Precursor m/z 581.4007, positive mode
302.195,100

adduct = [2M+Na]+
formula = C14H25N5O
instrument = Bruker timsTOF Pro 2
collision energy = 40 eV
ccs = 266.9
